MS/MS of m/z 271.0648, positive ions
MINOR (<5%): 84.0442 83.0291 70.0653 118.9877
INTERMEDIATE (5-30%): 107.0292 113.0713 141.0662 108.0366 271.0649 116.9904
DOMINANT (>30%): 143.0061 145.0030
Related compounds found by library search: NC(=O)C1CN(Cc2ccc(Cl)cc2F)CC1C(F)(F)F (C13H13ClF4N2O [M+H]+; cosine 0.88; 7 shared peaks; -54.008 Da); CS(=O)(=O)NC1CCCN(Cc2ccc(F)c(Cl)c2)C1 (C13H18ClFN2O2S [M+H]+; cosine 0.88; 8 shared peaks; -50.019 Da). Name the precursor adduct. [M+H]+. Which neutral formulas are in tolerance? C12H12ClFN2O2 (+1.4 ppm), C11H15N2O2PS (-6.2 ppm), C7H12F2N4O3S (-8.5 ppm); 32 CHNOPSFCl formulas within 10 ppm. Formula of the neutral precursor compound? C12H12ClFN2O2. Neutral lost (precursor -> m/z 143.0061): C5H8N2O2. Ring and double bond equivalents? 7. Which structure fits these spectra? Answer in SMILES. CC1(C)NC(=O)N(Cc2ccc(Cl)c(F)c2)C1=O. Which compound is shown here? 3-[(4-chloro-3-fluorophenyl)methyl]-5,5-dimethylimidazolidine-2,4-dione. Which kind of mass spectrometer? Bruker timsTOF Pro 2. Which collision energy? 20/40/60 eV combined. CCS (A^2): 157.3.
